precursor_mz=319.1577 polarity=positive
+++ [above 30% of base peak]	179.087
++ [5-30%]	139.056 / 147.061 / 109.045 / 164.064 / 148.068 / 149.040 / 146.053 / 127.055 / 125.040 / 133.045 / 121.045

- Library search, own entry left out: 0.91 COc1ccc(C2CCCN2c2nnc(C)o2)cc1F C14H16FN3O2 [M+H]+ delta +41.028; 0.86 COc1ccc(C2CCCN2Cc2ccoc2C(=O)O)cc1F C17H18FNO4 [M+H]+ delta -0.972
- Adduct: [M+H]+
- What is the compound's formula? C16H19FN4O2
- What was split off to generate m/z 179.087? C5H8N4O
- Structural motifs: amide; methoxy; benzene ring; aryl fluoride
- Structural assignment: CCn1cc(C(=O)NC2CC(c3ccc(OC)c(F)c3)C2)nn1
- MS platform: Bruker timsTOF Pro 2
- Energy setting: stepped 20/40/60 eV
- CCS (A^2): 184.0
